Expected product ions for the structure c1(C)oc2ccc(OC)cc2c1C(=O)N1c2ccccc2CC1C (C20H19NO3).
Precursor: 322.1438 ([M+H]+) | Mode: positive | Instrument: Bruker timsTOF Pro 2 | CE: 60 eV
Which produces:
89.039=0.16 | 90.047=0.42
118.042=0.88 | 133.065=0.66
146.037=0.28 | 161.060=0.36
174.032=1.00 | 189.055=0.71
Ion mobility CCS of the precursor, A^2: 175.4
